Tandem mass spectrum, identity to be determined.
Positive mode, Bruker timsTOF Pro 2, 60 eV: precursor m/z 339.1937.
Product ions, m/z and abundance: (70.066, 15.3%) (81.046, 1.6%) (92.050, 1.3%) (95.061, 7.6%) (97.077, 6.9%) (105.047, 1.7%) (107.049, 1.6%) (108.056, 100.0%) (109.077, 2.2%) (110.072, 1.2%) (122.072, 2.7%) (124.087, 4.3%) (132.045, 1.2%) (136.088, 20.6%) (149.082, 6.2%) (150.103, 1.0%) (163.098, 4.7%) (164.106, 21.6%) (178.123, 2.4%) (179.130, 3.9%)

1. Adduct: [M+H]+
2. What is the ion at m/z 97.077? C5H9N2+
3. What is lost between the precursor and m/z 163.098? C10H12N2O
4. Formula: C18H22N6O
5. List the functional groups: tertiary amine; aniline nitrogen; benzene ring; piperazine; pyrazole; pyrimidine
6. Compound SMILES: Cn1cc(N2CCN(Cc3nc4ccccc4c(=O)n3C)CC2)cn1
7. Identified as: 3-methyl-2-{[4-(1-methyl-1H-pyrazol-4-yl)piperazin-1-yl]methyl}-3,4-dihydroquinazolin-4-one
